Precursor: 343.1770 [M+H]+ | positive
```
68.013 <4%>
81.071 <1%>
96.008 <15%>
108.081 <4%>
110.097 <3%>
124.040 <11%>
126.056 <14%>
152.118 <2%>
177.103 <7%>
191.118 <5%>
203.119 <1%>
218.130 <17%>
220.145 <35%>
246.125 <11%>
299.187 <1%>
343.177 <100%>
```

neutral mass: 342.1692
formula: C18H22N4O3
smiles: CCc1nocc1C(=O)N1CC2CCCC2(c2nnc(C3CC3)o2)C1
instrument: Bruker timsTOF Pro 2
collision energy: stepped 20/40/60 eV
ccs: 181.9
